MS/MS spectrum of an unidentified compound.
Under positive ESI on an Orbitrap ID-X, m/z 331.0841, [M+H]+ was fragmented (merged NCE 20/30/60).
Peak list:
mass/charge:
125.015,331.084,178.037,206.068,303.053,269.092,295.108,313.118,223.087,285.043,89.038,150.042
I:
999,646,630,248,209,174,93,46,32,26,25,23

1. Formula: C17H15ClN2O3
2. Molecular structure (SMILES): CCOC(=O)c1cn2cccc(OCc3ccc(Cl)cc3)c2n1
